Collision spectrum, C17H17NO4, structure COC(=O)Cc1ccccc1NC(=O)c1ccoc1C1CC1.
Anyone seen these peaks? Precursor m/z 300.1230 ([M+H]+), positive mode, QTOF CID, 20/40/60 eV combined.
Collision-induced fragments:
77.0396 48 C6H5+
79.0551 29 C6H7+
107.0497 70 C7H7O+
135.0449 100 C8H7O2+
148.0764 3 C9H10NO+
